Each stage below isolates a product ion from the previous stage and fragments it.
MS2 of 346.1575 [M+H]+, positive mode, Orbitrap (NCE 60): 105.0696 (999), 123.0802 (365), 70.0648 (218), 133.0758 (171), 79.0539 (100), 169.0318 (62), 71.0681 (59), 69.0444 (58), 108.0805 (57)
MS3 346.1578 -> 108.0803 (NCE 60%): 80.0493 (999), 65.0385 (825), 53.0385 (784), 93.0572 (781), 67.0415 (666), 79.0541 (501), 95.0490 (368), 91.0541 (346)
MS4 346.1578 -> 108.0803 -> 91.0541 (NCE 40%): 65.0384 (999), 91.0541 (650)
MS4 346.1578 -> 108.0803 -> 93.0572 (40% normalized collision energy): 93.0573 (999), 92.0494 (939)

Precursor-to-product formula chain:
C18H24N3O2S+ -(C11H14N2O2S)-> C7H10N+ -(H3N)-> C7H7+
C18H24N3O2S+ -(C11H14N2O2S)-> C7H10N+ -(CH3)-> C6H7N+
1. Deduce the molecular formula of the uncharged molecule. C18H23N3O2S
2. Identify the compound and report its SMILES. c1nccn1C1CC2CCC(C1)N2S(=O)(=O)c1ccc(C)cc1C
